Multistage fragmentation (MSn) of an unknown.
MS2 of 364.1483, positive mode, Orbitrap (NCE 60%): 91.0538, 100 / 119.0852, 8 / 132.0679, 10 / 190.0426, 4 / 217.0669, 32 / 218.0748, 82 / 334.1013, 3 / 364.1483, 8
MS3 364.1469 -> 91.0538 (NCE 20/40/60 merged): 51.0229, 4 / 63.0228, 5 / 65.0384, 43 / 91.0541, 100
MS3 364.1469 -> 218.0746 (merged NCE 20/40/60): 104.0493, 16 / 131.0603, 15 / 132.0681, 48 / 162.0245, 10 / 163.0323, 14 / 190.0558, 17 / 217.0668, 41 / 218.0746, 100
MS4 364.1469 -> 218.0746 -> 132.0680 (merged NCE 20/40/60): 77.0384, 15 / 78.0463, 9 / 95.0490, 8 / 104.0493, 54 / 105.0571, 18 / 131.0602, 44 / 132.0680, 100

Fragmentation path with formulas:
C21H22N3OS+ -(C14H15N3OS)-> C7H7+
C21H22N3OS+ -(C10H10O)-> C11H12N3S+
What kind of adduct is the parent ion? [M+H]+. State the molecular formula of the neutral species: C21H21N3OS. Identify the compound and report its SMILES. CCC(C(=O)Nc1cccc(-c2cn3c(n2)SCC3)c1)c1ccccc1.
